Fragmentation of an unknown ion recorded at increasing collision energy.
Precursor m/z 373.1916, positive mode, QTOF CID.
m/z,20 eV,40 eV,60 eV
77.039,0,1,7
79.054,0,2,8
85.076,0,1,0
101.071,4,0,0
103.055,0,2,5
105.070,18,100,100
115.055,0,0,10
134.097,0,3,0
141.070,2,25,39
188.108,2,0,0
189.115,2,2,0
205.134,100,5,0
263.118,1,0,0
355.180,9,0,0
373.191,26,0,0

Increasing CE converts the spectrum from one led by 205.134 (C12H17N2O+) to one led by 105.070 (C8H9+).
Name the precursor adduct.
[M+H]+
Formula:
C24H24N2O2
Predicted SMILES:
Cc1ccc(CN2CCC(NC(=O)Cc3ccc4ccccc4c3)C2=O)cc1
